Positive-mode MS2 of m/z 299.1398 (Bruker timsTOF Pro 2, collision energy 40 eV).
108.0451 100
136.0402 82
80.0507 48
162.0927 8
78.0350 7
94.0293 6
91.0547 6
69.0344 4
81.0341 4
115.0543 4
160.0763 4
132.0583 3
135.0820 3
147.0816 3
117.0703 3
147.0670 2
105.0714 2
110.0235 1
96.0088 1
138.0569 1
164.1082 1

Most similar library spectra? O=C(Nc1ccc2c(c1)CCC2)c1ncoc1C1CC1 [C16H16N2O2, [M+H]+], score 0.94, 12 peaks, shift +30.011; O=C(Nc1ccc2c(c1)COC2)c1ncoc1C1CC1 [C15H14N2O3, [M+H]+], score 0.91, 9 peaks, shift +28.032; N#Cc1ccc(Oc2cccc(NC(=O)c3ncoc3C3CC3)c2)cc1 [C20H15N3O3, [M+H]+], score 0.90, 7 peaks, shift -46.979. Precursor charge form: [M+H]+. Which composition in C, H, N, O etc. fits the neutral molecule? C17H18N2O3. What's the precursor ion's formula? C17H19N2O3+. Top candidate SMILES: COc1ccc2c(c1)CN(C(=O)c1ncoc1C1CC1)CC2.
